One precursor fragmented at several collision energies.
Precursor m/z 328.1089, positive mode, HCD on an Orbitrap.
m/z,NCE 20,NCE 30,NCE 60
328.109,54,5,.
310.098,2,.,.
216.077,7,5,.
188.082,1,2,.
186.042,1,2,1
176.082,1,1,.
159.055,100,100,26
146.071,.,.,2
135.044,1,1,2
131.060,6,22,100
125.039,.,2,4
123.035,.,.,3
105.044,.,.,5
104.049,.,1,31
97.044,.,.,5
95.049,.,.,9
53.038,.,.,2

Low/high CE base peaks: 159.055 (C9H7N2O+) / 131.060 (C8H7N2+).
{"adduct": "[M+H]+", "fragments": "159.055 C9H7N2O+, 131.060 C8H7N2+, 104.049 C7H6N+", "formula": "C17H14FN3O3", "smiles": "O=C(COc1ccc(F)cc1)NCc1nccnc1-c1ccco1"}
